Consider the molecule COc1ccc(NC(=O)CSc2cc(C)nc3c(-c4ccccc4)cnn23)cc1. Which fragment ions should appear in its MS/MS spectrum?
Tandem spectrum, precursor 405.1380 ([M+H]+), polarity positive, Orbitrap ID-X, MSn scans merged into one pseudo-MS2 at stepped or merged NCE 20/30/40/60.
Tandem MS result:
Large (over 30%):
405.1380 282.0697 331.1553 242.0746
Medium (5 to 30%):
136.0753 254.0746 256.0903 223.1104 213.0480 112.0213 143.0602 226.0975
